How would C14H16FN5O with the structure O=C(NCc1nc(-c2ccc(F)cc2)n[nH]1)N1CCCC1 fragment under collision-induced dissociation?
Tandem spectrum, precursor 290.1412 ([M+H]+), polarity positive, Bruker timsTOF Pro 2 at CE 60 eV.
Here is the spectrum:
strong (>30%): 122.0407
medium (5-30%): 72.0810 [C4H10N+] 95.0294 [C6H4F+] 98.0609 [C5H8NO+]
weak (<5%): 101.0396 102.0345 176.0623 [C9H7FN3+]
